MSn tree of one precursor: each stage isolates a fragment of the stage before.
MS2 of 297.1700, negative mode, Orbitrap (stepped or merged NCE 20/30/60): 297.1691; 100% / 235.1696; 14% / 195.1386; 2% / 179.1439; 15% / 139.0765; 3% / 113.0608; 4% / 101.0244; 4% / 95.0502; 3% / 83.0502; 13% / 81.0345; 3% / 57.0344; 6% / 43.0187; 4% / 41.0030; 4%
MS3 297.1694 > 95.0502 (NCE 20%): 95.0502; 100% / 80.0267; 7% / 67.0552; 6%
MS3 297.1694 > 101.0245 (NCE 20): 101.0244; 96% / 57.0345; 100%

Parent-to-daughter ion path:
C16H25O5- -(C10H18O4)-> C6H7O-
C16H25O5- -(C12H20O2)-> C4H5O3-
- What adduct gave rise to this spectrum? [M-H]-
- What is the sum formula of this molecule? C16H26O5
- Based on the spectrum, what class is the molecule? Fatty Acyls / Fatty acids and conjugates
- Identify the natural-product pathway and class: Fatty acids; Eicosanoids
- So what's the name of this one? 4-Epi-7-epi-brefeldin A seco-acid
- Structural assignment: CC(O)CCCC=CC1CC(O)CC1C(O)C=CC(=O)O
